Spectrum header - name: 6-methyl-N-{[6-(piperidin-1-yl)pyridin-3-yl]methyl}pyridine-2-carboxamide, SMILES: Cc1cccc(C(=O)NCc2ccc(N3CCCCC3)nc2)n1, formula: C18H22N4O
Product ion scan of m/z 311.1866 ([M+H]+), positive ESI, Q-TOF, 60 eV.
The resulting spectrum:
#1 MZ=92.050, y=24, ann=C6H6N+
#2 MZ=94.065, y=28, ann=C6H8N+
#3 MZ=107.062, y=34, ann=C6H7N2+
#4 MZ=119.061, y=20, ann=C7H7N2+
#5 MZ=120.068, y=15, ann=C7H8N2+
#6 MZ=133.040, y=23, ann=C7H5N2O+
#7 MZ=150.067, y=23, ann=C7H8N3O+
#8 MZ=162.067, y=100, ann=C8H8N3O+
#9 MZ=175.124, y=28, ann=C11H15N2+
#10 MZ=188.083, y=47, ann=C10H10N3O+
#11 MZ=216.114, y=54, ann=C12H14N3O+
#12 MZ=218.130, y=39, ann=C12H16N3O+
CCS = 184.7
